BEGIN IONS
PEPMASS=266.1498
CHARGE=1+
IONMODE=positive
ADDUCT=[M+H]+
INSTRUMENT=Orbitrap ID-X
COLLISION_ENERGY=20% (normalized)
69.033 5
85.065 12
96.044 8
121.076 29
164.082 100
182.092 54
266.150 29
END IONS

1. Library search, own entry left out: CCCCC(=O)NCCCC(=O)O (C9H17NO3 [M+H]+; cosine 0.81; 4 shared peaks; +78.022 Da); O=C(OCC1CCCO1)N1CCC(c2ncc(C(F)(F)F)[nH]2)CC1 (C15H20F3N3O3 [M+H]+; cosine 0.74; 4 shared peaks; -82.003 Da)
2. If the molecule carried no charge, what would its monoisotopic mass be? 265.1426
3. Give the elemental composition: C13H19N3O3
4. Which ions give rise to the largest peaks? 182.092 C8H12N3O2+, 164.082 C8H10N3O+, 121.076 C7H9N2+
5. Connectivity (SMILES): C1CC(C(=O)NOC2CCCCO2)c2ccnn2C1
